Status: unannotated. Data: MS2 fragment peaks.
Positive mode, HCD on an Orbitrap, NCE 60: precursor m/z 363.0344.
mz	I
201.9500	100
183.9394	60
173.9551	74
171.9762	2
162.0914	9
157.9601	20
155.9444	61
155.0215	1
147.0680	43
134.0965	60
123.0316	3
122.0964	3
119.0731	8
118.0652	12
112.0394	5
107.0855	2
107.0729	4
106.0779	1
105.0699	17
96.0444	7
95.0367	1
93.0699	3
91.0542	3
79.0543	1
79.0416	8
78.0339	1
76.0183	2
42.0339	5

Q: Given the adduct [M+H]+, what is the neutral mass? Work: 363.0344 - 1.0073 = 362.0271 Da.
Allowing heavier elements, C16H15BrN2O3 fits at +1.4 ppm (RDBE 10).
Reading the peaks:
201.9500 C6H5BrNO2+, loss of C10H11NO
183.9394 C6H3BrNO+, loss of C10H13NO2
173.9551 C5H5BrNO+, loss of C11H11NO2
157.9601 C5H5BrN+, loss of C11H11NO3
155.9444 C5H3BrN+, loss of C11H13NO3
147.0680 C9H9NO+, loss of C7H7BrNO2
134.0965 C9H12N+, loss of C7H4BrNO3
The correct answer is [methyl(3-methylphenyl)carbamoyl]methyl 5-bromopyridine-3-carboxylate, C16H15BrN2O3, SMILES Cc1cccc(N(C)C(=O)COC(=O)c2cncc(Br)c2)c1.
